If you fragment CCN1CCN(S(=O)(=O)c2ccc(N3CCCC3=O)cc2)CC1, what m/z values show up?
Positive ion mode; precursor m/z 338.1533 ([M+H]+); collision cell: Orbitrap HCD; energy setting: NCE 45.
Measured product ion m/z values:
MZ: [57.0570, 58.0648, 72.0804, 99.0913, 113.1070, 114.1148, 160.0756, 176.0706]
y: [17, 94, 100, 44, 46, 22, 19, 13]
assignment: ["C3H7N+", "C3H8N+", "C4H10N+", "C5H11N2+", "C6H13N2+", "C6H14N2+", "C10H10NO+", null]
